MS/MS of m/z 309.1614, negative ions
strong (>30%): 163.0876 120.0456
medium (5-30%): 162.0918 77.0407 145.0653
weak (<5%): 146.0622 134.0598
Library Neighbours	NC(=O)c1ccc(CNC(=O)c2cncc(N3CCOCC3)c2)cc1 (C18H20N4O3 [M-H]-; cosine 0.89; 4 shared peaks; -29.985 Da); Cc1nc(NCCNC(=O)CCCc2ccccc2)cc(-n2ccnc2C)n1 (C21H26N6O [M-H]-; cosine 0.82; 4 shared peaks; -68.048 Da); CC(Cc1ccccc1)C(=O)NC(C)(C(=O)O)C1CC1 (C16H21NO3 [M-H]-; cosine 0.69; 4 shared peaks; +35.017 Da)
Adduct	[M-H]-
Neutral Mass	310.1681
Candidate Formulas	C19H22N2O2 (+1.8 ppm), C18H27ClO2 (-4.1 ppm), C14H22F4N2O (+6.0 ppm), C12H19FN8O (+6.7 ppm); 26 CHNOPSFCl formulas within 10 ppm
Formula	C19H22N2O2
Groups	amide, benzene ring
Smiles	CC(CC(=O)NCCNC(=O)c1ccccc1)c1ccccc1
Instrument	Bruker timsTOF Pro 2
Collision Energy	40 eV
Ccs	178.4
